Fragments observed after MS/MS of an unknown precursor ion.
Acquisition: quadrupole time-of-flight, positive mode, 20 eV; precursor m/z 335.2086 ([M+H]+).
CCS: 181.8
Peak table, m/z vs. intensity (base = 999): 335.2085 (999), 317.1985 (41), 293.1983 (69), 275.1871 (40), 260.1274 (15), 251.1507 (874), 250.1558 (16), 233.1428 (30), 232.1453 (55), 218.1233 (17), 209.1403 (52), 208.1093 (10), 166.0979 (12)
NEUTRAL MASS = 334.2005
PRECURSOR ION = C17H27N4O3+
FRAGMENTS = 293.1983 C15H25N4O2+, 251.1507 C12H19N4O2+, 232.1453 C13H18N3O+
NEUTRAL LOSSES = C2H2O (ketene) to 293.1983
FORMULA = C17H26N4O3
RDBE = 7
GROUPS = amide, methoxy, aniline nitrogen, pyridine, piperazine
SMILES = C(=O)(CC(C)C)Nc1ccc(OC)nc1N1CCN(C(C)=O)CC1
